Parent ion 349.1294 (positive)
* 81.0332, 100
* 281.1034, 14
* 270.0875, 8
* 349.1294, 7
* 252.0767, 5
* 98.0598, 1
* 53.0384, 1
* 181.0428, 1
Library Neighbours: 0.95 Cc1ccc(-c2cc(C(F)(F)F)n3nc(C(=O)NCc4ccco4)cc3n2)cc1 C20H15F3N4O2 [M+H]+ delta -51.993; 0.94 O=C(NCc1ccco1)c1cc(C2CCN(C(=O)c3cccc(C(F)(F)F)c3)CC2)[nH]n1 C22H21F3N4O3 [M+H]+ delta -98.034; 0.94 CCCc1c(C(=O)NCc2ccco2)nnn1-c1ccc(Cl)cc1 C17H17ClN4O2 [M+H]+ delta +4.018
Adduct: [M+H]+
Candidate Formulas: C11H17F5N4O3 (+0.1 ppm), C19H16N4O3 (-0.3 ppm), C16H22F2O4S (+4.1 ppm); 44 CHNOPSFCl formulas within 5 ppm
Formula: C19H16N4O3
Precursor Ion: C19H17N4O3+
Fragments: 281.1034 C15H13N4O2+, 252.0767 C14H10N3O2+, 81.0332 C5H5O+
Rdbe: 14
Smiles: Cc1nn(-c2ccccc2)c2[nH]cc(C(=O)NCc3ccco3)c(=O)c12
Instrument: Orbitrap ID-X
Collision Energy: NCE 20%
